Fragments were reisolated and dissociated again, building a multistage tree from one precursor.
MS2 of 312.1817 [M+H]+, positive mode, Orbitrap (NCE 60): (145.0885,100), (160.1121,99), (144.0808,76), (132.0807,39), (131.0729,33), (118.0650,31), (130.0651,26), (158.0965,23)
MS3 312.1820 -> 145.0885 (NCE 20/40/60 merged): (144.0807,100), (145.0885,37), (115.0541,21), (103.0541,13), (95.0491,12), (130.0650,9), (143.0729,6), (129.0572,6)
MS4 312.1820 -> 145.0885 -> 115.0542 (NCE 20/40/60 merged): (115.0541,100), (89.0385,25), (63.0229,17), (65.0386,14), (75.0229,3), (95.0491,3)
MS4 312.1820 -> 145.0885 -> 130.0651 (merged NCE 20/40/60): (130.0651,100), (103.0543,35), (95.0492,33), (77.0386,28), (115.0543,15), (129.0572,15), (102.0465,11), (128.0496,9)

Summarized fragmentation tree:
C17H22N5O+ -(C7H11N4O)-> C10H11N+ -(CH4N)-> C9H7+
C17H22N5O+ -(C7H11N4O)-> C10H11N+ -(CH3)-> C9H8N+
{"formula": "C17H21N5O", "smiles": "CN(C)c1ccc(C2(C(=O)N3CC(n4cncn4)C3)CC2)cc1", "name": "N,N-dimethyl-4-{1-[3-(1H-1,2,4-triazol-1-yl)azetidine-1-carbonyl]cyclopropyl}aniline"}
